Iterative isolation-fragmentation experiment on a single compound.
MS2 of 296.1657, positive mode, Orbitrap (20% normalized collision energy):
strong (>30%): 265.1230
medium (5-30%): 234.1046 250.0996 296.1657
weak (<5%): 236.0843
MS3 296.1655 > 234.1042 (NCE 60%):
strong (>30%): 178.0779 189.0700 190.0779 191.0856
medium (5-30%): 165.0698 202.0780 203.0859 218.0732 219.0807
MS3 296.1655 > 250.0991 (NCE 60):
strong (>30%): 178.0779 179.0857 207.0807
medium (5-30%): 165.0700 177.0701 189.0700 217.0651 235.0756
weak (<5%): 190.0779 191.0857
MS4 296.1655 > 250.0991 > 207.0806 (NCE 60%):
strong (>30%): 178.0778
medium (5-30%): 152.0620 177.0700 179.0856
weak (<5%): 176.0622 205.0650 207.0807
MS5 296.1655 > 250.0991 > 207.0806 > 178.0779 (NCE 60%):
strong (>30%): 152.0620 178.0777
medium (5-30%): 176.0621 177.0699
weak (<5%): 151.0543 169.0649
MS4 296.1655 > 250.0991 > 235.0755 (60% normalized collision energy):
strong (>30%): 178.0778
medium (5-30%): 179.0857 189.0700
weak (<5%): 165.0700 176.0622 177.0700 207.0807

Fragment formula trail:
C19H22NO2+ -(C2H8NO)-> C17H14O+
C19H22NO2+ -(C2H8N)-> C17H14O2+ -(C2H3O)-> C15H11O+ -(CHO)-> C14H10+
C19H22NO2+ -(C2H8N)-> C17H14O2+ -(CH3)-> C16H11O2+
Question: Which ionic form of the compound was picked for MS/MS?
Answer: [M+H]+
Question: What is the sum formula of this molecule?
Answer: C19H21NO2
Question: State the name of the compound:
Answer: Nuciferine
Question: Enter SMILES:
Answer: COc1cc2c3c(c1OC)-c1ccccc1CC3N(C)CC2
